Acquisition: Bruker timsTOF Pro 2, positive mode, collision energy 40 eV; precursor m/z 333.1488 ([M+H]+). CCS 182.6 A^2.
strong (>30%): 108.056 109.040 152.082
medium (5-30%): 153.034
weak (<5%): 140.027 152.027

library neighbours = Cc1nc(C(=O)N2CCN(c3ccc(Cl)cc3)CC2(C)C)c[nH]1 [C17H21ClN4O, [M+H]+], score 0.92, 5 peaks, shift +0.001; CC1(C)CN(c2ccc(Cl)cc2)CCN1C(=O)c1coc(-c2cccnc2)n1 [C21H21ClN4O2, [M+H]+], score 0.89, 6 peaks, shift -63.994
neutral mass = 332.1404
formula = C17H21ClN4O
groups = amide, aniline nitrogen, benzene ring, piperazine, pyrazole, aryl chloride
smiles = C1(C)(C)CN(c2ccc(Cl)cc2)CCN1C(=O)c1cc(C)n[nH]1
